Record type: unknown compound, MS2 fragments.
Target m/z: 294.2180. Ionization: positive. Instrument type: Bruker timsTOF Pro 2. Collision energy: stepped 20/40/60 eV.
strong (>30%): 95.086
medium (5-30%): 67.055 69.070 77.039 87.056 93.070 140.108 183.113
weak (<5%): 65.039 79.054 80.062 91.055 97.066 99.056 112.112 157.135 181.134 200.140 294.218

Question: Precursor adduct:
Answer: [M+H]+
Question: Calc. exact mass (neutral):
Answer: 293.2103
Question: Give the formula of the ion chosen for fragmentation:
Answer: C16H28N3O2+
Question: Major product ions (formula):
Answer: 183.113 C9H15N2O2+, 140.108 C8H14NO+, 95.086 C7H11+, 93.070 C7H9+, 87.056 C3H7N2O+, 77.039 C6H5+, 69.070 C5H9+, 67.055 C5H7+
Question: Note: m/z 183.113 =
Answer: C9H15N2O2+
Question: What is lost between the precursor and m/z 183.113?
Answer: C7H13N
Question: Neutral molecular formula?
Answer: C16H27N3O2
Question: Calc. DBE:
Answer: 5
Question: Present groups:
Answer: amide, urea
Question: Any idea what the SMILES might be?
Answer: N(CCNC(=O)C1CCCC1)C(=O)NC(C1CC1)C1CC1
